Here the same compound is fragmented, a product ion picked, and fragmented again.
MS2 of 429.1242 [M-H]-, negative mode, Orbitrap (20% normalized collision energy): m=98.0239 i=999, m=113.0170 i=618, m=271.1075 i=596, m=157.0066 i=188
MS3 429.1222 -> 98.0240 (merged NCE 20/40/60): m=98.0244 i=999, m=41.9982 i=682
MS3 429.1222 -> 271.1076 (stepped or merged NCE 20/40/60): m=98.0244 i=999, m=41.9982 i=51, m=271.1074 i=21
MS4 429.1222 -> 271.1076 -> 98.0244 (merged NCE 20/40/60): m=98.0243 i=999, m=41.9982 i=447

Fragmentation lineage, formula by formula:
C20H21N4O5S- -(C16H17N3O3S)-> C4H4NO2-
Elemental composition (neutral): C20H22N4O5S
Enter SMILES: COc1ccc2[nH]cc(CCNC(=O)c3sc(NC(=O)CCC(=O)O)nc3C)c2c1
Can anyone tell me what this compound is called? EiM08-26631
